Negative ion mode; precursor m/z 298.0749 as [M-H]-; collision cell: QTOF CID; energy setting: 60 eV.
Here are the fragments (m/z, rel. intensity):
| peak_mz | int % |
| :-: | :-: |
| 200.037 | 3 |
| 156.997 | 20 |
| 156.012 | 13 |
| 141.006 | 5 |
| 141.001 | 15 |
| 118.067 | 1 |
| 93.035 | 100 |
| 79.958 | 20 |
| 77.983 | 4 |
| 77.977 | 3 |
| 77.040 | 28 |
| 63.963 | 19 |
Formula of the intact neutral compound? C13H17NO5S
Proposed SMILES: CCC1COCCN1S(=O)(=O)c1ccccc1C(=O)O
Proper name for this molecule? 2-[(3-ethylmorpholin-4-yl)sulfonyl]benzoic acid
